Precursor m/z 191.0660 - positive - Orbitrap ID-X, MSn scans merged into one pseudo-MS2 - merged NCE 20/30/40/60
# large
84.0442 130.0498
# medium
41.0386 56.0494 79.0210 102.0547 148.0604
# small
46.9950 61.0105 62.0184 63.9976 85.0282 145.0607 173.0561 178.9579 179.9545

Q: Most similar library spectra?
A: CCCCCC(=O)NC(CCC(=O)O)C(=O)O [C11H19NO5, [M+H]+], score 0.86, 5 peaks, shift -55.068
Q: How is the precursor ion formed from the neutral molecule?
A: [M+H]+
Q: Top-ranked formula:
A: C6H10N2O5
Q: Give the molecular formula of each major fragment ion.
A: 130.0498 C5H8NO3+, 102.0547 C4H8NO2+, 84.0442 C4H6NO+
Q: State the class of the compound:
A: Organic acids and derivatives > Carboxylic acids and derivatives > Amino acids, peptides, and analogues
Q: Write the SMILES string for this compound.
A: NC(=O)NC(CCC(=O)O)C(=O)O
Q: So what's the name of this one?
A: Carglumic acid
Q: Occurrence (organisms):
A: Homo sapiens, Caenorhabditis elegans
